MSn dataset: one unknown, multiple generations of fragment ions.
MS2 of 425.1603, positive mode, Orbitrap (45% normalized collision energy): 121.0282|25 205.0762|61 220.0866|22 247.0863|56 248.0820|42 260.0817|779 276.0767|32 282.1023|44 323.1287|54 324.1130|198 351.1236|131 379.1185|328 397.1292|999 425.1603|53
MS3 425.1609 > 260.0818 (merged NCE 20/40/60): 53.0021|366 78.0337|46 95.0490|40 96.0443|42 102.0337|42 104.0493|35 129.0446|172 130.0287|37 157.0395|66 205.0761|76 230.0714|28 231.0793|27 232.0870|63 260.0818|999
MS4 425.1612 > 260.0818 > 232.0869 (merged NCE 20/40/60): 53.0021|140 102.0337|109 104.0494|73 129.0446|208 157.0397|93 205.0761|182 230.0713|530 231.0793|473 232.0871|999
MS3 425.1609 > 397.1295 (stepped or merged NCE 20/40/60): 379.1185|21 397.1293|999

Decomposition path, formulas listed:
C25H21N4O3+ -(C9H11NO2)-> C16H10N3O+ -(CO)-> C15H10N3+
C25H21N4O3+ -(C2H4)-> C23H17N4O3+
Adduct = [M+H]+
Formula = C25H20N4O3
Smiles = CCOC(=O)c1cccc(NC(=O)c2cnc(-c3ccccc3)nc2-c2ccncc2)c1
Name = ETHYL 3-[2-PHENYL-4-(PYRIDIN-4-YL)PYRIMIDINE-5-AMIDO]BENZOATE
